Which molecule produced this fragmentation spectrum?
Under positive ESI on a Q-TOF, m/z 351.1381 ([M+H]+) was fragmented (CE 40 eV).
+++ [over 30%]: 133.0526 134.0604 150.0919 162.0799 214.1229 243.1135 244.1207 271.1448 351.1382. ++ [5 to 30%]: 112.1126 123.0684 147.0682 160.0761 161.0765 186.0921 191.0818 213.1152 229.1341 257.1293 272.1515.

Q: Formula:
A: C17H22N2O4S
Q: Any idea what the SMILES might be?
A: Cc1ccc2oc(C(=O)N(C)C3CCCCC3S(C)(=O)=O)cc2n1
